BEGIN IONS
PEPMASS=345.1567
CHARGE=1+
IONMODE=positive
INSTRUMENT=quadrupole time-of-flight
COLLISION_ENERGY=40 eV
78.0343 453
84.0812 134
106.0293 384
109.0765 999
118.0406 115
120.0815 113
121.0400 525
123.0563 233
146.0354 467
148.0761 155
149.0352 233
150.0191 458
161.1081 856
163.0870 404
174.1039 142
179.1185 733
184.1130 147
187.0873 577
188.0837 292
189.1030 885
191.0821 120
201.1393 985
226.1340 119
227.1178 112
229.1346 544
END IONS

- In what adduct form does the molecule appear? [M+H]+
- Give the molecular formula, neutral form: C17H20N4O4
- Best-matching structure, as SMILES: C(C)(C)c1nc(C2(NC(=O)c3cc(C(=O)O)ccn3)CCCC2)no1
